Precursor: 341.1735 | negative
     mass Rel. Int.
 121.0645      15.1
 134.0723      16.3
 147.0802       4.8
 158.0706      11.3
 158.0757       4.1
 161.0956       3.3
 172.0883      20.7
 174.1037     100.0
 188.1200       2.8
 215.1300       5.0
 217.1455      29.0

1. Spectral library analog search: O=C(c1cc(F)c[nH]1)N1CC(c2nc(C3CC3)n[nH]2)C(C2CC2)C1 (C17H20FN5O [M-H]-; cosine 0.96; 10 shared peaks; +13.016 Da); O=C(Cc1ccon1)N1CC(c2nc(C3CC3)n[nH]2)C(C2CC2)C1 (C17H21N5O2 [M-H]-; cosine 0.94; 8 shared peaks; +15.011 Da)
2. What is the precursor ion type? [M-H]-
3. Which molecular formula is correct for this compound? C17H22N6O2
4. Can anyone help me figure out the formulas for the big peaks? 217.1455 C12H17N4-; 174.1037 C10H12N3-; 172.0883 C10H10N3-; 134.0723 C7H8N3-; 121.0645 C8H9O-
5. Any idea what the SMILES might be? Cn1c(C(=O)N2CC(c3nc(C4CC4)n[nH]3)C(C3CC3)C2)c[nH]c1=O
6. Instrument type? Bruker timsTOF Pro 2
7. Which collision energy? 60 eV
8. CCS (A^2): 190.4
